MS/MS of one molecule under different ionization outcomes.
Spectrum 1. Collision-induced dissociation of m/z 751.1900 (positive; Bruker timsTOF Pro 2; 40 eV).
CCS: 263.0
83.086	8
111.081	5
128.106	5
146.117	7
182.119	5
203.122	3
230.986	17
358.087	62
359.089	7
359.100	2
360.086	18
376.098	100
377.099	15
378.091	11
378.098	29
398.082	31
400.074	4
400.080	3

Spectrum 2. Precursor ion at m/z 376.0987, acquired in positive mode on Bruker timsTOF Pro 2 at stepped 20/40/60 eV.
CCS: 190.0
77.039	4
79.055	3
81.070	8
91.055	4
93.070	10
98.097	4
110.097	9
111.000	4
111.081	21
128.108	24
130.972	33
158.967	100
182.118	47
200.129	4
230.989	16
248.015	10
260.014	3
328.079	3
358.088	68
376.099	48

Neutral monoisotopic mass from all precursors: 375.0914 from 751.1900 as [2M+H]+, 375.0914 from 376.0987 as [M+H]+.
Which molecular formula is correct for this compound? C16H22ClNO5S
Key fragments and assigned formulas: from the [M+H]+ precursor, 358.088 C16H21ClNO4S+, 182.118 C10H16NO2+, 158.967 C6H4ClOS+, 130.972 C5H4ClS+, 128.108 C7H14NO+
Substance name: 3-(3-chlorobenzenesulfonyl)-N-{[4-(hydroxymethyl)oxan-4-yl]methyl}propanamide
Structure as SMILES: O=C(CCS(=O)(=O)c1cccc(Cl)c1)NCC1(CO)CCOCC1
